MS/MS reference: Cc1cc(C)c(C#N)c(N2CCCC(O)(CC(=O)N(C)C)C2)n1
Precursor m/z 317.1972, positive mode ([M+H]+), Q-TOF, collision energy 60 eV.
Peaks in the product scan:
S > 30 %: 77.039 104.050 [C7H6N+] 131.061 [C8H7N2+] 148.087 [C8H10N3+] 160.087 [C9H10N3+] 210.103 [C13H12N3+] 211.110 226.134 [C14H16N3+]
M 5–30 %: 72.044 [C3H6NO+] 94.065 [C6H8N+] 133.076 [C8H9N2+] 198.103 [C12H12N3+]
Ion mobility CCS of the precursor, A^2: 173.5
